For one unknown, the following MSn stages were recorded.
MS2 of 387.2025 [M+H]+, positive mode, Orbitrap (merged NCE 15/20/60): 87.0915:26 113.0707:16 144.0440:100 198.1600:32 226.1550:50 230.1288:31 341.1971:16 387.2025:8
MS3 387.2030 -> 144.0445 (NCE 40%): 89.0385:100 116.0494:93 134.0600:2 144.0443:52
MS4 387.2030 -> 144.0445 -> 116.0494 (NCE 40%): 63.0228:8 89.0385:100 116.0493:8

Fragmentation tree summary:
C20H27N4O4+ -(C11H21N3O3)-> C9H6NO+ -(CO)-> C8H6N+
formula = C20H26N4O4
smiles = CCC(C)C(NC(=O)N1CCN(C(=O)c2cc3ccccc3[nH]2)CC1)C(=O)O
